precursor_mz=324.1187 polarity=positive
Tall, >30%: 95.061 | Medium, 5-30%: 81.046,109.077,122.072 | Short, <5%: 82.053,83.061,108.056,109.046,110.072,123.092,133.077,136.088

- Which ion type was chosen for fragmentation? [M+H]+
- What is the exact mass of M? 323.1104
- Proposed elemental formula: C15H18FN3O2S
- Unsaturation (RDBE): 8
- Substructures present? sulfonamide; benzene ring; imidazole; aryl fluoride
- Structure, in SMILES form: Cc1cc(F)ccc1S(=O)(=O)N(Cc1nccn1C)C1CC1
- Which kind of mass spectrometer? Bruker timsTOF Pro 2
- CE: 60 eV
- Collision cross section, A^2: 167.7
